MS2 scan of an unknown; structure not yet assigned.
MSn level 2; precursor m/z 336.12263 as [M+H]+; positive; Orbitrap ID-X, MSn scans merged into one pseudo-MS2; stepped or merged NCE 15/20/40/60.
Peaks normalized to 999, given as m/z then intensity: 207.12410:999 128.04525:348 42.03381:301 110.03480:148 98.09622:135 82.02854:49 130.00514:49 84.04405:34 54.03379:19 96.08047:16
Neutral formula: C15H18ClN5O2. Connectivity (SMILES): Cn1cc(C(=O)N2CCC(COc3ccncc3Cl)CC2)nn1.
